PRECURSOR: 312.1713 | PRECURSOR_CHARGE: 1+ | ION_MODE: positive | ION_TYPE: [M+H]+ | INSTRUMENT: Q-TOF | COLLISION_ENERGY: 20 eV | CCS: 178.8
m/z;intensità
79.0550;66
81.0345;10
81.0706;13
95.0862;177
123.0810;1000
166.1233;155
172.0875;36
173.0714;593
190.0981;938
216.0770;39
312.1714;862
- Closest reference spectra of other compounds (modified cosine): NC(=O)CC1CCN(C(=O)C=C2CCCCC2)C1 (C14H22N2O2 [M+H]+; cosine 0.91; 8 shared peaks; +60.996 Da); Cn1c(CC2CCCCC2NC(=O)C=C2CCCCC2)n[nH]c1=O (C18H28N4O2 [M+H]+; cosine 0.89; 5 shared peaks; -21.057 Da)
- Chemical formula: C18H21N3O2
- For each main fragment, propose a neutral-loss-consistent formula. 216.0770 C11H10N3O2+, 190.0981 C10H12N3O+, 173.0714 C10H9N2O+, 172.0875 C10H10N3+, 166.1233 C10H16NO+, 123.0810 C8H11O+, 95.0862 C7H11+, 79.0550 C6H7+
- Annotation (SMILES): O=C(NCCn1ncc2ccccc2c1=O)C1C2CCCCC21
